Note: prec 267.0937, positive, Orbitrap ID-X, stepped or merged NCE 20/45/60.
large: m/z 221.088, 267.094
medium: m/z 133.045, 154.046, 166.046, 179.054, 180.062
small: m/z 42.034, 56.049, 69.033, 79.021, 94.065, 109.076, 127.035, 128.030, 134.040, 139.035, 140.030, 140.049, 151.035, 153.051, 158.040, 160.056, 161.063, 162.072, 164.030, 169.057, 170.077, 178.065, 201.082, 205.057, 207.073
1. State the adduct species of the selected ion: [M+H]+
2. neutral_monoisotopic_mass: 266.0867
3. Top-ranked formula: C13H12F2N2O2
4. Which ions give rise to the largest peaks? 221.088 C12H11F2N2+, 201.082 C12H10FN2+
5. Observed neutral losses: CH2O2 (formic acid (or H2O + CO)) to 221.088
6. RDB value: 8
7. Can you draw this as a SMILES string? n1(-c2ccc(F)cc2F)nc(C)c(CC(=O)O)c1C
